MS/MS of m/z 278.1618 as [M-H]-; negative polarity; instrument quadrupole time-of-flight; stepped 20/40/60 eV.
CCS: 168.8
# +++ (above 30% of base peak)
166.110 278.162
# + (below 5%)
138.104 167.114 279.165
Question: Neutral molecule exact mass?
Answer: 279.1695
Question: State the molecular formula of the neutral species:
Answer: C13H21N5O2
Question: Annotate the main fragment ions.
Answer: 166.110 C7H12N5-
Question: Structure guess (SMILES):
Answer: O=C(CC1CCCO1)N1CCCCC1Cc1nn[nH]n1
